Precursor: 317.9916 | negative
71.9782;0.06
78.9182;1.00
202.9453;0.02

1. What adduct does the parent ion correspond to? [M-H]-
2. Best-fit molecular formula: C10H14BrN3O2S
3. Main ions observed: 71.9782 CN2S-
4. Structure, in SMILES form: CC(C)CNC(=S)NNC(=O)c1ccc(Br)o1
5. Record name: 2-(5-bromo-2-furoyl)-N-isobutylhydrazinecarbothioamide
6. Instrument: Orbitrap ID-X
7. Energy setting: 60% (normalized)
